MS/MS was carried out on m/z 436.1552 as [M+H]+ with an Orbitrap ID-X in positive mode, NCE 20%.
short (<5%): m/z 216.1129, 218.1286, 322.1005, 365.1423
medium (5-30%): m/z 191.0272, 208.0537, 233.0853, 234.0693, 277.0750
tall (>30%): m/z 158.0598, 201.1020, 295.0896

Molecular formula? C21H21N7O2S
Substructure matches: amide; benzene ring; indole; thiophene
Top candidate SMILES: Cn1c(C(=O)NCCNC(=O)c2c(-n3cnnn3)sc3c2CCC3)cc2ccccc21
